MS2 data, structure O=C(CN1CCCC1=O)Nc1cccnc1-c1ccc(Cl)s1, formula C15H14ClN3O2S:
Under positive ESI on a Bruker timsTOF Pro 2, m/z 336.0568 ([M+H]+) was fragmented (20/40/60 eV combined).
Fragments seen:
98.0608 100
336.0571 59
126.0558 37
211.0099 33
175.0330 5
70.0659 4
187.0333 4
143.0616 4
